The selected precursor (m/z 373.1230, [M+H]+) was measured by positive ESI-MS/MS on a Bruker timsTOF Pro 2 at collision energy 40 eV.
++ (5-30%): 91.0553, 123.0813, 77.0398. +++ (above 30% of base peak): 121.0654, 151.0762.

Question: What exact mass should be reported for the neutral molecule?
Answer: 372.1144
Question: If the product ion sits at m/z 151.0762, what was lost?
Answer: C10H10N2O2S
Question: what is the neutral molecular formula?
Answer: C19H20N2O4S
Question: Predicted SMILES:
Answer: COc1ccc(OC)c(CNS(=O)(=O)c2cccc3cc(C)cnc23)c1
